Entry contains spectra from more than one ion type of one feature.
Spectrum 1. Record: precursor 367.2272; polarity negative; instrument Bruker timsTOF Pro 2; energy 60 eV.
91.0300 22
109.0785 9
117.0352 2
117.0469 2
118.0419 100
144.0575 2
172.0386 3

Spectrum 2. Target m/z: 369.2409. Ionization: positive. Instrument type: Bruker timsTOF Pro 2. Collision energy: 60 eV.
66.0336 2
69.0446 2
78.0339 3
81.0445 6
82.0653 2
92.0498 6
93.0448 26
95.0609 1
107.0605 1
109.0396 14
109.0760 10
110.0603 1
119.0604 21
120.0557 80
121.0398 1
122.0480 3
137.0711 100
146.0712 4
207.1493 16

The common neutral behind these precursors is 368.2345 from 367.2272 as [M-H]-; 368.2336 from 369.2409 as [M+H]+.
So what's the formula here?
C20H28N6O
Main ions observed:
from the [M+H]+ precursor, 207.1493 C12H19N2O+, 137.0711 C7H9N2O+, 120.0557 C6H6N3+, 119.0604 C7H7N2+, 109.0760 C6H9N2+
Structure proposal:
CC(C)CCn1ncc(C(=O)NC(C)c2nnc3ccccn23)c1C(C)C
